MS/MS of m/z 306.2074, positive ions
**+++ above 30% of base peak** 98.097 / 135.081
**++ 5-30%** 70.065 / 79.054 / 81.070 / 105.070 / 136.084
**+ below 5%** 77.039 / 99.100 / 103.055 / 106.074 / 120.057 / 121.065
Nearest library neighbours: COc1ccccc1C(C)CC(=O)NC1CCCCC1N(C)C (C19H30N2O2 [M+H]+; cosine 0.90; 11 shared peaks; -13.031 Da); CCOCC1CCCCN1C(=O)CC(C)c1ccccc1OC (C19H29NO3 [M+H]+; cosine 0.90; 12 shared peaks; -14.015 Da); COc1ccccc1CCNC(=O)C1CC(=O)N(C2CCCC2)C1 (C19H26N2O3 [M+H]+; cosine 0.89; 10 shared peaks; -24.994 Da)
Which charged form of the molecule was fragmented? [M+H]+
Formula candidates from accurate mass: C15H28FNO4 (-0.4 ppm), C18H27NO3 (+3.4 ppm), C11H24FN7O2 (+8.4 ppm); 10 CHNOPSFCl formulas within 10 ppm
Neutral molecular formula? C18H27NO3
Assigned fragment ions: 135.081 C9H11O+; 105.070 C8H9+; 98.097 C6H12N+; 81.070 C6H9+; 70.065 C4H8N+
Structurally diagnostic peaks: 77.039 = phenyl
Total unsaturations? 6
Elucidated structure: COc1ccccc1C(C)CC(=O)NC(C)C1(OC)CCC1
Instrument: Bruker timsTOF Pro 2
Which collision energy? 40 eV
Collision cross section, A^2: 170.0
